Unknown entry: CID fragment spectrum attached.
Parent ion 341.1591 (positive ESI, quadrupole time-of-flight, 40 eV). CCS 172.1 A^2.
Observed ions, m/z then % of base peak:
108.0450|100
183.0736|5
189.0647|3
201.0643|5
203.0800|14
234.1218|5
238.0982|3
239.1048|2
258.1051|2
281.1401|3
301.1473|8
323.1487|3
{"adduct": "[M+H]+", "neutral_mass": "340.1511", "precursor_ion": "C16H20F3N4O+", "fragments": "301.1473 C16H18FN4O+; 234.1218 C10H15F3N3+; 203.0800 C9H10F3N2+; 201.0643 C9H8F3N2+; 108.0450 C6H6NO+", "formula": "C16H19F3N4O", "rdbe": "8", "groups": "amide, imidazole, trifluoromethyl", "smiles": "Cc1[nH]ccc1C(=O)N(C)CC1CCc2nc(C(F)(F)F)cn2C1"}
